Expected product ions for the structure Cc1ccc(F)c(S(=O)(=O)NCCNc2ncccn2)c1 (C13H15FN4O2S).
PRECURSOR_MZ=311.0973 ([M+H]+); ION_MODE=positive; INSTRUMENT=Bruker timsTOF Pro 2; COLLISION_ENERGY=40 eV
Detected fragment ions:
     Ion m/z       height
     78.0343         0.03
     79.0296         0.04
     80.0499         0.15
     81.0452         0.05
     83.0293         0.03
     95.0610         0.19
     96.0570         0.14
    108.0561         0.08
    109.0454         0.31
    120.0560         0.03
    122.0718         1.00
    125.0399         0.02
    137.0516         0.07
    173.0071         0.14
CCS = 164.8
